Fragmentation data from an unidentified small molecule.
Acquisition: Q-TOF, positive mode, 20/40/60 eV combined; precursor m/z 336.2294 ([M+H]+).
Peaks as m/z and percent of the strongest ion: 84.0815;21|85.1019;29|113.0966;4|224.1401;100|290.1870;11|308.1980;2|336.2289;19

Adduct [M+H]+ -> M = 336.2294 - 1.0073 = 335.2221 Da
10 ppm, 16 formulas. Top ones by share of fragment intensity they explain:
C15H30FN3O4 +0.3 ppm, 100%
C16H34NO4P -1.3 ppm, 100%
C11H29N9OS +1.6 ppm, 100%
C18H29N3O3 +3.7 ppm, 100%
Equal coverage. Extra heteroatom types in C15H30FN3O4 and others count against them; C18H29N3O3 stands (+3.7 ppm, RDBE 6).
So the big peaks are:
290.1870 C16H24N3O2+, loss of ethanol (C2H6O)
224.1401 C11H18N3O2+, loss of C7H12O
113.0966 C7H13O+, loss of C11H17N3O2
85.1019 C6H13+, loss of C12H17N3O3
84.0815 C5H10N+, loss of C13H20N2O3; tetrahydropyridinium (piperidine type)
Fragment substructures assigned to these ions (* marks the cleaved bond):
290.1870 *C(=O)c1cnn(C2CCN(C(=O)C(C)C(C)(C)C)CC2)c1
224.1401 *N1CCC(n2cc(C(=O)OCC)cn2)CC1
113.0966 *C(=O)C(C)C(C)(C)C
85.1019 *C(C)C(C)(C)C
Structure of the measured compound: ethyl 1-[1-(2,3,3-trimethylbutanoyl)piperidin-4-yl]-1H-pyrazole-4-carboxylate, C18H29N3O3, C(=O)(OCC)c1cnn(C2CCN(C(=O)C(C)C(C)(C)C)CC2)c1.
